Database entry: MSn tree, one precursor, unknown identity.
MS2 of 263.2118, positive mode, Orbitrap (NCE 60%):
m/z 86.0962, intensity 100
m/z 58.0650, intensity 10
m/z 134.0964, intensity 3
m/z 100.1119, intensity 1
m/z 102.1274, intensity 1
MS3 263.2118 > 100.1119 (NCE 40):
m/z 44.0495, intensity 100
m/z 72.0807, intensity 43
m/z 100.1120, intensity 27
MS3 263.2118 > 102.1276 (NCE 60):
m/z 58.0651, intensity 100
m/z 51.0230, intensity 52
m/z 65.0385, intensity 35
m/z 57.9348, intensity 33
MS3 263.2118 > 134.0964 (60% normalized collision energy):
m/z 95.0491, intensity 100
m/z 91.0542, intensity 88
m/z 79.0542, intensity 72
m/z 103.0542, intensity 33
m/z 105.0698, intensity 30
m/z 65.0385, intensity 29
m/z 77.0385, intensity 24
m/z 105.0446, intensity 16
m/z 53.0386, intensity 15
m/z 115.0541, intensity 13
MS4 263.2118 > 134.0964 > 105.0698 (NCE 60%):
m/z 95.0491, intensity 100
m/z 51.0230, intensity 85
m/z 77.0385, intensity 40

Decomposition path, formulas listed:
C16H27N2O+ -(C10H13NO)-> C6H14N+
C16H27N2O+ -(C10H11NO)-> C6H16N+
C16H27N2O+ -(C7H15NO)-> C9H12N+ -(CH3N)-> C8H9+
Ion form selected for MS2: [M]+. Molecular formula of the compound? C16H27N2O+. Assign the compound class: Amino acids, peptides, and analogues. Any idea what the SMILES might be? CC[N+](CC)(CC)CC(=O)Nc1c(C)cccc1C.
